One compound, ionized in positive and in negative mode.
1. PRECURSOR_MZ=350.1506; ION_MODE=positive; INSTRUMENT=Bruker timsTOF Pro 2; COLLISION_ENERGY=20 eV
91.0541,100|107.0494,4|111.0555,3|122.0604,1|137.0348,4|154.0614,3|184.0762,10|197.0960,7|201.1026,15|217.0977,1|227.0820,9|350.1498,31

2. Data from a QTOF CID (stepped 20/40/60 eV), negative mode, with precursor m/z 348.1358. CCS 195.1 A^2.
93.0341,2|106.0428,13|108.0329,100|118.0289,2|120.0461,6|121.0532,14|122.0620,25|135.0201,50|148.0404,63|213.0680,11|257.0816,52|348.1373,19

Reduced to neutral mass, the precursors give 349.1433 from 350.1506 as [M+H]+, 349.1431 from 348.1358 as [M-H]-.
Q: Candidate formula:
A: C20H19N3O3
Q: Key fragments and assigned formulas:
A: from the [M-H]- precursor, 257.0816 C13H11N3O3-, 148.0404 C8H6NO2-, 135.0201 C6H3N2O2-, 122.0620 C7H8NO-, 108.0329 C5H4N2O-
Q: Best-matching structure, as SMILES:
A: O=C(NCc1cccc(O)c1)Nc1ccc(OCc2ccccc2)nc1
